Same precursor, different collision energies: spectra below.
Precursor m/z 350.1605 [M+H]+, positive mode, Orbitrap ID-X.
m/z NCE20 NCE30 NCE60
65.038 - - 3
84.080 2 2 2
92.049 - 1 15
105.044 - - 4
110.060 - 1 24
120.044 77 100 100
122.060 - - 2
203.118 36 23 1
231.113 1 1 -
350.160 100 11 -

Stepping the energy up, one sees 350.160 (C19H20N5O2+) lose its lead to 120.044 (C7H6NO+).
formula: C19H19N5O2
smiles: Cc1ccc(C(=O)N2CCCCC2c2nc(-c3cccnc3)no2)cn1
